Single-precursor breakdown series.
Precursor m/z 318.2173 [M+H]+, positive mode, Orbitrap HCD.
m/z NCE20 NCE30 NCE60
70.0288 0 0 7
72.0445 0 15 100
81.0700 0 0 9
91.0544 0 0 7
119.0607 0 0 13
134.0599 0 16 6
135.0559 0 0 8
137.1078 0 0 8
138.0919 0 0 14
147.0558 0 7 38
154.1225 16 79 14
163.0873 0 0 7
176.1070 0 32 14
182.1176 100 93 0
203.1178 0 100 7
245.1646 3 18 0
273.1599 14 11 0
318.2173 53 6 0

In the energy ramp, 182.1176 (C10H16NO2+) starts as the base peak and 72.0445 (C3H6NO+) ends as it.
FRAGMENTS	273.1599 C16H21N2O2+, 245.1646 C15H21N2O+, 203.1178 C12H15N2O+, 182.1176 C10H16NO2+, 176.1070 C11H14NO+, 154.1225 C9H16NO+, 147.0558 C8H7N2O+, 138.0919 C8H12NO+
FORMULA	C18H27N3O2
SMILES	CC(C)c1cncc(NC(=O)C2CCC(C(=O)N(C)C)CC2)c1
